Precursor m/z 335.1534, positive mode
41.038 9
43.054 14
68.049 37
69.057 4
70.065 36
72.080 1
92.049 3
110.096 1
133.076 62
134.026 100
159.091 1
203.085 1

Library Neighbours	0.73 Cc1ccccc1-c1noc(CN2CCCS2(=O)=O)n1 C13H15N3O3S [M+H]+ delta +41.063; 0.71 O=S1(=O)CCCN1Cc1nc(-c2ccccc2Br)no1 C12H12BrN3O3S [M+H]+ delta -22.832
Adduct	[M+H]+
Neutral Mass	334.1463
Candidate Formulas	C15H24ClFN2O3 (+0.5 ppm), C16H22N4O2S (-0.7 ppm), C11H23ClN8S (+1.9 ppm), C11H25F3N4S2 (-3.4 ppm); 26 CHNOPSFCl formulas within 5 ppm
Formula	C16H22N4O2S
Diagnostic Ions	70.065 = pyrrolinium (proline/pyrrolidine immonium)
Groups	sulfonamide; benzene ring; pyrrolidine; imidazole
Smiles	Cc1nc2ccccc2n1C1CCN(S(=O)(=O)N2CCCC2)C1
Instrument	Orbitrap ID-X
Collision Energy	NCE 60
